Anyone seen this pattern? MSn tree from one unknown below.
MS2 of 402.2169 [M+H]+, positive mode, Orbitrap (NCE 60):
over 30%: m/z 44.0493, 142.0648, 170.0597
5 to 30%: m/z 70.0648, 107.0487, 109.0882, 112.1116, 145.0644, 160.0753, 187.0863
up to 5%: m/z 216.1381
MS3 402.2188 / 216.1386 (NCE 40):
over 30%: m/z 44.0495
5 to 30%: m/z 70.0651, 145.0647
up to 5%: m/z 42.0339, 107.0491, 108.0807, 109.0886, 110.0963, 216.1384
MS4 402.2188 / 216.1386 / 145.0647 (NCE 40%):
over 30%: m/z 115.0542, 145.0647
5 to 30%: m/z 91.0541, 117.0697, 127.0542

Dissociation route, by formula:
C25H28N3O2+, minus C11H10N2O gives C14H18NO+, minus C4H9N gives C10H9O+
- Elemental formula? C25H27N3O2
- Any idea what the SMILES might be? Cc1nc2ccccc2cc1C(=O)NC1CC2(CCN(C)CC2)Oc2ccccc21
